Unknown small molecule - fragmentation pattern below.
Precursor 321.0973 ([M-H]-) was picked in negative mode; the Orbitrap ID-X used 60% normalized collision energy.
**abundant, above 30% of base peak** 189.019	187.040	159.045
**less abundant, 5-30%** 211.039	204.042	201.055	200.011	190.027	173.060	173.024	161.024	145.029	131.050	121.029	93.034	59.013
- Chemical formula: C16H18O7
- Enter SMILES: O=C1c2c(O)cccc2C(=O)C2(O)CC(CCO)OC(C)C12O
